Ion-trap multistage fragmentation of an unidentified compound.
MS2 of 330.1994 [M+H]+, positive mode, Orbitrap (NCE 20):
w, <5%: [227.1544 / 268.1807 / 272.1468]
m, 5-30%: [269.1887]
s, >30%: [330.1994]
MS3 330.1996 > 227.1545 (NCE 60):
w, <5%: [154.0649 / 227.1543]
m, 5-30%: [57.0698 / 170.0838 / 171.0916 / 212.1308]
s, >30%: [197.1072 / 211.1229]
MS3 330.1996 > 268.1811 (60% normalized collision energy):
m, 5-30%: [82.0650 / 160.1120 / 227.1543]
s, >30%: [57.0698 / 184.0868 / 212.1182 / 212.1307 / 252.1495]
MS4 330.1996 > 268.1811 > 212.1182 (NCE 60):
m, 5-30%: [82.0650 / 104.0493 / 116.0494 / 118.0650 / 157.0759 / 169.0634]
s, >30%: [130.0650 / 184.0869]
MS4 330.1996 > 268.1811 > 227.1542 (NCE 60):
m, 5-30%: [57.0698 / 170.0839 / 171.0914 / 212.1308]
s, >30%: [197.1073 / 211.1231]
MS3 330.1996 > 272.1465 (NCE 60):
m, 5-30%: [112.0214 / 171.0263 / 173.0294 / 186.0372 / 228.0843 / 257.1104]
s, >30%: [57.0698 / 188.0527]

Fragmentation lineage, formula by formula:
C19H28N3S+ -(C4H9NS)-> C15H19N2+
C19H28N3S+ -(C2H6S)-> C17H22N3+ -(C4H8)-> C13H14N3+
C19H28N3S+ -(C2H6S)-> C17H22N3+ -(C2H3N)-> C15H19N2+
C19H28N3S+ -(C2H6N2)-> C17H22NS+
Question: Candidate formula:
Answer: C19H27N3S
Question: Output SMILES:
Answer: CCSC1=NC2(CCNCC2)N=C1c1ccc(C(C)(C)C)cc1
